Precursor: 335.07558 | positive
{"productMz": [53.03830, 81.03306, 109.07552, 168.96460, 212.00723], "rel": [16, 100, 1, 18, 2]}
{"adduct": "[M+H]+", "neutral_mass": "334.0681", "formula": "C16H19BrN2O", "rdbe": "8", "smiles": "Brc1ccccc1CN1CCN(Cc2ccco2)CC1", "name": "1-(2-Bromobenzyl)-4-(2-furylmethyl)piperazine", "instrument": "Orbitrap ID-X", "collision_energy": "NCE 60"}
